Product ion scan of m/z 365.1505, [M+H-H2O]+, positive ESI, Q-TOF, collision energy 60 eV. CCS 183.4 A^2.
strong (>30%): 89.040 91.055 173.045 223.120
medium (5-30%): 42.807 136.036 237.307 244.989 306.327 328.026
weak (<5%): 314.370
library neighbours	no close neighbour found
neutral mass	382.1529
candidate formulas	C13H24ClFN6O4 (+1.6 ppm), C21H22N2O5 (+2.4 ppm), C12H24F5N4O2P (-5.0 ppm), C14H22F4N6S (-6.5 ppm), C11H26N8O3S2 (-8.2 ppm); 109 CHNOPSFCl formulas within 10 ppm
formula	C21H22N2O5
smiles	COc1ccc(CNC(=O)C2CCN(c3ccc(C)cc3)C2=O)cc1C(=O)O
name	2-methoxy-5-({[1-(4-methylphenyl)-2-oxopyrrolidin-3-yl]formamido}methyl)benzoic acid
